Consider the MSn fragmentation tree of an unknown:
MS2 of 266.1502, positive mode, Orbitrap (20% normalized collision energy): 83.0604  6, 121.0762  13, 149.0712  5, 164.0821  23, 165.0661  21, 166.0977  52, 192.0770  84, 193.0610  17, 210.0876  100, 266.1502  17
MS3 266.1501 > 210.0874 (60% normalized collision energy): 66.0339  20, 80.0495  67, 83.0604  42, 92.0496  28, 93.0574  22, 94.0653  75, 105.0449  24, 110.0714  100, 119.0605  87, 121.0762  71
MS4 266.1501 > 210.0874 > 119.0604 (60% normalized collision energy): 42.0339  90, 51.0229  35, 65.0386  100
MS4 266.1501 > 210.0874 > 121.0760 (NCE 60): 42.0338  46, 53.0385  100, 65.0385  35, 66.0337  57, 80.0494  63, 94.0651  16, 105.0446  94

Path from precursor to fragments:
C13H20N3O3+ -(C4H8)-> C9H12N3O3+ -(C2H5NO3)-> C7H7N2+
C13H20N3O3+ -(C4H8)-> C9H12N3O3+ -(C2H3NO3)-> C7H9N2+
Precursor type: [M+H]+
Molecular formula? C13H19N3O3
Assigned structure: Cn1cc(C2C(C(=O)O)CC(=O)N2C(C)(C)C)cn1
